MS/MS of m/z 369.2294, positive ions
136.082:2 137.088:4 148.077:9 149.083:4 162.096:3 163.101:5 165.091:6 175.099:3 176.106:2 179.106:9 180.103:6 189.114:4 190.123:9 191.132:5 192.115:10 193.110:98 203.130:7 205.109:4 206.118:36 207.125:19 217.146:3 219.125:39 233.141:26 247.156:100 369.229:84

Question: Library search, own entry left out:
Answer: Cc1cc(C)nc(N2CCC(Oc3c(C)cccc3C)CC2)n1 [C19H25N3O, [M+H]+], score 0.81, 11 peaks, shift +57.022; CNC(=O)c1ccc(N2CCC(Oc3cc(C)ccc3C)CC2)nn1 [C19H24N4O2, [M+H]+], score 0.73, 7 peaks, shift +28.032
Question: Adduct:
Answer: [M+H]+
Question: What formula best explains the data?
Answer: C21H28N4O2
Question: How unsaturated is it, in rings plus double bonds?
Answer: 10
Question: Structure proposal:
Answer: C1COCCN1c1cc(N2CCC(Oc3ccc(C)c(C)c3)CC2)ncn1
Question: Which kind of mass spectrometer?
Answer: Bruker timsTOF Pro 2
Question: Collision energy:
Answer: 40 eV
Question: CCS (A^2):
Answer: 202.6
